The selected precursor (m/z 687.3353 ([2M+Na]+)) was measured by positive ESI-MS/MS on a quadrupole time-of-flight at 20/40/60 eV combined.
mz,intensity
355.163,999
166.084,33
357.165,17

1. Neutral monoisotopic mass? 332.1736
2. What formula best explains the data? C18H24N2O4
3. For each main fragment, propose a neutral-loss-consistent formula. 355.163 C18H24N2NaO4+, 166.084 C7H13NNaO2+
4. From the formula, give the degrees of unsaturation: 8
5. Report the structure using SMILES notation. C1CCN(C(=O)NCc2cccc3c2CCOC3)CC1CC(=O)O
